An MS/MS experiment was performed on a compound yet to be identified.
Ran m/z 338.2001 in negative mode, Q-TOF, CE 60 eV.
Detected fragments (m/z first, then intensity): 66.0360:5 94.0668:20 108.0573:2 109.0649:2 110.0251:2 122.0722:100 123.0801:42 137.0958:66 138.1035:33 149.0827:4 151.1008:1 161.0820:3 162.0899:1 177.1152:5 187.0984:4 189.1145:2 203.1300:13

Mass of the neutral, [M-H]- basis: 338.2001 + 1.0073 = 339.2074 Da
21 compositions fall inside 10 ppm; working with C16H26FN5O2 (+1.0 ppm; RDBE 6).
Can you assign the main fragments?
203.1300 C11H15N4-, loss of C5H10FNO2
149.0827 C7H9N4-, loss of C9H16FNO2
138.1035 C7H12N3-, loss of C9H13FN2O2
122.0722 C6H8N3-, loss of C10H17FN2O2
94.0668 C6H8N-, loss of C10H17FN4O2
Which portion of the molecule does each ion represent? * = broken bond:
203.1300 *C1CC(*)N(Cc2n[nH]c(C(C)(C)C)n2)C1
149.0827 *N(*)Cc1n[nH]c(C(C)(C)C)n1
138.1035 *Cc1n[nH]c(C(C)(C)C)n1
122.0722 *c1n[nH]c(C(C)(C)C)n1
Solution: 4-[(2S,4R)-1-[(5-tert-butyl-1H-1,2,4-triazol-3-yl)methyl]-4-fluoropyrrolidine-2-carbonyl]morpholine (C16H26FN5O2), SMILES CC(C)(C)c1nc(CN2CC(F)CC2C(=O)N2CCOCC2)n[nH]1.
